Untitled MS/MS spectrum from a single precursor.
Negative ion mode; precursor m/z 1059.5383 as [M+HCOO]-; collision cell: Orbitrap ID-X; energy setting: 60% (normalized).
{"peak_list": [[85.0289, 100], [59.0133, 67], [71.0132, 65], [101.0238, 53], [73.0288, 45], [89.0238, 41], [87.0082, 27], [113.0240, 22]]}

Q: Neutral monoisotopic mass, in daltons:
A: 1014.5399
Q: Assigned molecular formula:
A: C51H82O20
Q: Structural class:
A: Lipids and lipid-like molecules / Steroids and steroid derivatives
Q: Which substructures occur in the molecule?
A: alcohol, glycoside, steroid-type tetracycle
Q: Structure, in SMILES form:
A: CC1CCC2(OC1)OC1CC3C4CC=C5CC(OC6OC(CO)C(OC7OC(C)C(OC8OC(C)C(O)C(O)C8O)C(O)C7O)C(O)C6OC6OC(C)C(O)C(O)C6O)CCC5(C)C4CCC3(C)C1C2C
Q: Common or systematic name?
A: Formosanin C
